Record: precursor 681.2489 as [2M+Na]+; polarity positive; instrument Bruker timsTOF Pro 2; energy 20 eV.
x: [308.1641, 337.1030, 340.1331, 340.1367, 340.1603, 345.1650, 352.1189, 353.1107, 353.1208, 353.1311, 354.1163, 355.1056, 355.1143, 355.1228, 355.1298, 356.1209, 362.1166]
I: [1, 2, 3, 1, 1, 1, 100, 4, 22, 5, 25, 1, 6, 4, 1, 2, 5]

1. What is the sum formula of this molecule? C18H20ClN3O
2. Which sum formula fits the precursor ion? C36H40Cl2N6NaO2+
3. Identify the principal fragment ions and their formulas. 352.1189 C18H20ClN3NaO+
